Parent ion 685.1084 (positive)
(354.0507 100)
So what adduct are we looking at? [2M+Na]+. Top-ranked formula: C13H12F3N3O2S. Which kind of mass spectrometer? Bruker timsTOF Pro 2. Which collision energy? 40 eV. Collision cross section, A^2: 245.4.
